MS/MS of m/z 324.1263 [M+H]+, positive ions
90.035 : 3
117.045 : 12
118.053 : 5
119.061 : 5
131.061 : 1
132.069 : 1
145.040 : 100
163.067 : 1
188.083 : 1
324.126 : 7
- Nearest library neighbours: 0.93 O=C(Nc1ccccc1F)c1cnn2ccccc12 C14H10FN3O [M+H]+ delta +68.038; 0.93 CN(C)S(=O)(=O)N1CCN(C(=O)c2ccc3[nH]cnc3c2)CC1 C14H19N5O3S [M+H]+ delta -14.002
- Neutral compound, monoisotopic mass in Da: 323.1182
- Anyone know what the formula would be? C17H14FN5O
- Sum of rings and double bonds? 13
- Elucidated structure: N#Cc1c(F)cccc1NCCNC(=O)c1c[nH]c2ncccc12
- Instrument: Bruker timsTOF Pro 2
- Which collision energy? stepped 20/40/60 eV
- Collision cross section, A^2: 178.8
